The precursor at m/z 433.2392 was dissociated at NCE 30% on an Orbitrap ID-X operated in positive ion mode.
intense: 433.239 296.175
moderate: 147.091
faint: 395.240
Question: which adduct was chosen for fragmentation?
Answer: [M+H]+
Question: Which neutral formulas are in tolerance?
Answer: C16H36N2O11 (0.0 ppm), C16H35F2N4O5P (+1.4 ppm), C26H29FN4O (-1.4 ppm), C18H31ClF2N8 (-2.1 ppm), C17H38ClFN4O3S (-4.2 ppm); 52 CHNOPSFCl formulas within 5 ppm
Question: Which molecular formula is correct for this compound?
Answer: C26H29FN4O
Question: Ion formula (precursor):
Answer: C26H30FN4O+
Question: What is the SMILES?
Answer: O=C(NC1CCCCC1)c1ccc2ccnc(N3CCN(c4ccccc4F)CC3)c2c1
